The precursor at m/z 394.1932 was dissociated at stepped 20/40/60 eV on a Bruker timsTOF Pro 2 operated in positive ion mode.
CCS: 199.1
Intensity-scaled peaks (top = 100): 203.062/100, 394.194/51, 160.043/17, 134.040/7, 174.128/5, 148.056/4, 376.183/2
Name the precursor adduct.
[M+H]+
Candidate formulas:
C23H24FN3O2 (+1.7 ppm), C20H25F6N (-8.1 ppm), C14H31F3N3O2PS (+8.3 ppm), C22H32ClNOS (-8.6 ppm); 82 CHNOPSFCl formulas within 10 ppm
Elemental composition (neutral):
C23H24FN3O2
Fragmentation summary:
203.062 C11H8FN2O+, 174.128 C12H16N+, 160.043 C9H5FN2+
Going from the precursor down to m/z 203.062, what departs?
C12H17NO
Putative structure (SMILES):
Cc1cc(C(=O)N2CCC(c3ccccc3)C(CO)C2)nn1-c1ccc(F)cc1
